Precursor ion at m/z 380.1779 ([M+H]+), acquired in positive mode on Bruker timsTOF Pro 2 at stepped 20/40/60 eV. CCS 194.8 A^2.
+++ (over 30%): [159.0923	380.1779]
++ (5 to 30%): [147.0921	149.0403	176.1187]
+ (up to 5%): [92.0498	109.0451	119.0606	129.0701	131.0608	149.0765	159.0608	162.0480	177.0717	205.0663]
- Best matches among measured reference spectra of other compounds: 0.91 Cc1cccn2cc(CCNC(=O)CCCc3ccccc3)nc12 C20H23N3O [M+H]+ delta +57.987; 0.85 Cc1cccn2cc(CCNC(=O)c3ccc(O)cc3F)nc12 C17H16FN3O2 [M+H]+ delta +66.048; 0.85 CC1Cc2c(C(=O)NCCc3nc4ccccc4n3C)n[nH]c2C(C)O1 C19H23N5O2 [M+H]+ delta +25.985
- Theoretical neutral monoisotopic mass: 379.1696
- Which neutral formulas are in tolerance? C13H25N5O8 (+0.8 ppm), C16H27ClF5NO (+1.3 ppm), C22H22FN3O2 (+2.7 ppm); 77 CHNOPSFCl formulas within 10 ppm
- Formula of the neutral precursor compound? C22H22FN3O2
- Determine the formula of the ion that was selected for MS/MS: C22H23FN3O2+
- Major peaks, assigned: 205.0663 C12H10FO2+, 177.0717 C11H10FO+, 176.1187 C10H14N3+, 149.0403 C9H6FO+, 147.0921 C9H11N2+
- Diagnostic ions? 109.0451 = fluorobenzyl
- In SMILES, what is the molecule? Cn1c(CCNC(=O)C2CC23CCOc2ccc(F)cc23)nc2ccccc21
